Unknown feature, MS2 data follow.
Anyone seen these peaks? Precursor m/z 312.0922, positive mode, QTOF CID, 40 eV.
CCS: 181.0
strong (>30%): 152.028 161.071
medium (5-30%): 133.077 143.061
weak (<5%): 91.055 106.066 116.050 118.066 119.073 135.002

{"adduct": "[M+H]+", "formula": "C15H13N5OS", "smiles": "CC(Nc1ncnc2sccc12)c1ccc2[nH]c(=O)[nH]c2c1"}
